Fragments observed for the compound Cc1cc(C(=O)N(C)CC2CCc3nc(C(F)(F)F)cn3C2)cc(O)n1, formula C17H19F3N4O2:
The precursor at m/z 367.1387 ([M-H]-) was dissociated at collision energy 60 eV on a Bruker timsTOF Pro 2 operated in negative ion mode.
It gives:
Intense [over 30%]: m/z 161.033 [C6H4F3N2-]	148.026 [C5H3F3N2-]	108.046 [C6H6NO-]
Moderate [5 to 30%]: m/z 189.066 [C10H9N2O2-]	187.049 [C8H6F3N2-]	177.067 [C9H9N2O2-]	163.050 [C6H6F3N2-]	121.054	107.037	88.001	80.050 [C5H6N-]
Faint [up to 5%]: m/z 241.047	165.067 [C8H9N2O2-]	162.044 [C8H6N2O2-]	141.025	139.031
Collision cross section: 192.5
